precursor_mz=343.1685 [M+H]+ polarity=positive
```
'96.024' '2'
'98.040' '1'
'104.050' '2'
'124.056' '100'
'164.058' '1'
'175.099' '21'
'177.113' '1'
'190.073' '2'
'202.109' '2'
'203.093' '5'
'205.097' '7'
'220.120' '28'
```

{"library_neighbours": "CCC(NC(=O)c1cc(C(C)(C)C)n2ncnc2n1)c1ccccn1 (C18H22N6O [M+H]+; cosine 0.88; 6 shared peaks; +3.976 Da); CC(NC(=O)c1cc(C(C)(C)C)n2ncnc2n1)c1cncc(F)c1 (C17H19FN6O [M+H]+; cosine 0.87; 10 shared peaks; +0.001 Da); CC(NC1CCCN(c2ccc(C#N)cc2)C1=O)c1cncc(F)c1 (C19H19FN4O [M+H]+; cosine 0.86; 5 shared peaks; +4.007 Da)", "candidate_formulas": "C16H26N2O4S (-0.3 ppm), C17H19FN6O (+2.3 ppm), C10H27N6O3PS (+2.7 ppm), C17H27O5P (+4.7 ppm), C15H29F2O2PS (+5.3 ppm); 54 CHNOPSFCl formulas within 10 ppm", "formula": "C17H19FN6O", "fragments": "220.120 C10H14N5O+; 205.097 C9H11N5O+; 124.056 C7H7FN+", "smiles": "CC(NC(=O)c1cc(C(C)(C)C)n2ncnc2n1)c1ncccc1F", "instrument": "Bruker timsTOF Pro 2", "collision_energy": "40 eV", "ccs": "188.1"}
